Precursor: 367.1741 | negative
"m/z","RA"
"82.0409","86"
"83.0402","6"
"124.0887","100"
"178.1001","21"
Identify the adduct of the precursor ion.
[M-H]-
What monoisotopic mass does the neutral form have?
368.1824
Formula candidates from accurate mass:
C14H30FN4O2PS (+0.7 ppm), C18H23F3N4O (-2.8 ppm), C16H33O5PS (+7.5 ppm); 64 CHNOPSFCl formulas within 10 ppm
So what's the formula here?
C18H23F3N4O
Peak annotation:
178.1001 C9H12N3O-; 82.0409 C3H4N3-
Top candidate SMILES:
CN(Cc1ccc(C(F)(F)F)cc1)C(C)C(=O)Nc1ccnn1C(C)C
Which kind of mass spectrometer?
Bruker timsTOF Pro 2
Collision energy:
40 eV
CCS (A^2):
199.3
